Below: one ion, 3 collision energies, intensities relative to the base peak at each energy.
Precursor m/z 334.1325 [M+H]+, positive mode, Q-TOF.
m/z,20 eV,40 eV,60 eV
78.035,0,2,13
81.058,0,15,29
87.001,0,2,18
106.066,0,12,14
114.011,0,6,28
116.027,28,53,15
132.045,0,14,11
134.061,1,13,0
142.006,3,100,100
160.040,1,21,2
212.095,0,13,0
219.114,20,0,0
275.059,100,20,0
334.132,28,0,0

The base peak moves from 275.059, C14H12ClN2O2+, at the lowest energy to 142.006, C6H5ClNO+, at the highest.
Annotate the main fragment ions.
275.059 C14H12ClN2O2+; 160.040 C9H6NO2+; 142.006 C6H5ClNO+; 134.061 C8H8NO+; 132.045 C8H6NO+; 116.027 C5H7ClN+; 114.011 C5H5ClN+; 106.066 C7H8N+
What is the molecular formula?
C17H20ClN3O2
Please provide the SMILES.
n1(C)cc(Cl)cc1C(=O)Nc1ccc(C)c(C(=O)NC(C)C)c1
